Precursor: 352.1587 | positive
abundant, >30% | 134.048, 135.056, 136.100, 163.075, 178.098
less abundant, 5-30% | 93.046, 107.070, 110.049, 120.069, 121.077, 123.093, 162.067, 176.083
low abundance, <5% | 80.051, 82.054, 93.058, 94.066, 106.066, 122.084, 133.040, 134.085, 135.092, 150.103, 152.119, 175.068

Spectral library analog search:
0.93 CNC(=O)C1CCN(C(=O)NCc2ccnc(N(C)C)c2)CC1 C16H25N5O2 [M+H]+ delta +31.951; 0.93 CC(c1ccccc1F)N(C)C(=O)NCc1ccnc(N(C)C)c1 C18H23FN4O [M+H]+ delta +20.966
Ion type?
[M+H]+
Candidate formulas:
C16H19F2N5O2 (+2.1 ppm), C13H25F4NO3S (+6.5 ppm), C13H23F2N5O2S (-7.5 ppm), C9H24F3N7S2 (+7.8 ppm); 53 CHNOPSFCl formulas within 10 ppm
Molecular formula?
C16H19F2N5O2
Canonical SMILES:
CN(C)c1cc(CNC(=O)Nc2cccc(OCC(F)F)n2)ccn1
Instrument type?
Bruker timsTOF Pro 2
Collision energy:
60 eV
CCS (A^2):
182.6
